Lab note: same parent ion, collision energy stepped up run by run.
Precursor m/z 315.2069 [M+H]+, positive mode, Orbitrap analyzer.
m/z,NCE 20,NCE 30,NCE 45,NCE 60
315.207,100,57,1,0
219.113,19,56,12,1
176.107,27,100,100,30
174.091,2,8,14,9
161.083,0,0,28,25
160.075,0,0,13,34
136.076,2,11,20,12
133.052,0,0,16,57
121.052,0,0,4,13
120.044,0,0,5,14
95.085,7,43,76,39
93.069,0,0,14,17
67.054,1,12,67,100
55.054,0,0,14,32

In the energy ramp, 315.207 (C19H27N2O2+) starts as the base peak and 67.054 (C5H7+) ends as it.
Fragments: 219.113 C12H15N2O2+, 176.107 C11H14NO+, 174.091 C11H12NO+, 161.083 C10H11NO+, 160.075 C10H10NO+, 136.076 C8H10NO+, 133.052 C8H7NO+, 121.052 C7H7NO+
Formula: C19H26N2O2
Smiles: COc1ccccc1N1CCC(NC(=O)C(C2CC2)C2CC2)C1
